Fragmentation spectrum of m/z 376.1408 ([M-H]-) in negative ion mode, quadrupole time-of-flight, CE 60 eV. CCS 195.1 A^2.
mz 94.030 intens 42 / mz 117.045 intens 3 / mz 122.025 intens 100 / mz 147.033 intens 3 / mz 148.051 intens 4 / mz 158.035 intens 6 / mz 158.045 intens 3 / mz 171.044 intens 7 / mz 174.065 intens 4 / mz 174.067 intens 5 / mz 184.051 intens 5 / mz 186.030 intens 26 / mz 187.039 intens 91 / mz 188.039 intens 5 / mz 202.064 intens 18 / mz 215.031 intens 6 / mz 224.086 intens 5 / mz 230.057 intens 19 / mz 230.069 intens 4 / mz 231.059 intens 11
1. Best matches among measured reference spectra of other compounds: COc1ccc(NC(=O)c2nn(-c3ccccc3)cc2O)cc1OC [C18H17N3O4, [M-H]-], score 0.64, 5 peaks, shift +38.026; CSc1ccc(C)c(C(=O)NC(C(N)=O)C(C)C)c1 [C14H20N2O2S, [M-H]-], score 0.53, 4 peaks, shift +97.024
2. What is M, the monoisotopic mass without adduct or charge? 377.1488
3. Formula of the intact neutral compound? C20H19N5O3
4. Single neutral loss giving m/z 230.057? C9H10N2
5. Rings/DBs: 14
6. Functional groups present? amide, methoxy, benzene ring, pyridine, imidazole, pyrazole
7. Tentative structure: COc1ccc(NC(=O)c2cnn(C)c2)cc1OCc1cn2ccccc2n1
